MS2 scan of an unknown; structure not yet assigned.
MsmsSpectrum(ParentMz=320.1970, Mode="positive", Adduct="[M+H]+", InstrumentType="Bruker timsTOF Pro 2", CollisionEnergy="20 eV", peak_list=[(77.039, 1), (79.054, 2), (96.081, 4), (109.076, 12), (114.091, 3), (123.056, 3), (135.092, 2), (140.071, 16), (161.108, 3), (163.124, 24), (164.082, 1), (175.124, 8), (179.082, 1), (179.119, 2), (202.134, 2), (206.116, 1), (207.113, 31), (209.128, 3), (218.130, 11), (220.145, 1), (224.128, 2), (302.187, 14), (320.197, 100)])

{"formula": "C17H25N3O3", "smiles": "C(C)n1cc(C2OCCCC2C(=O)N2CC(O)(C3CC3)C2)cn1"}
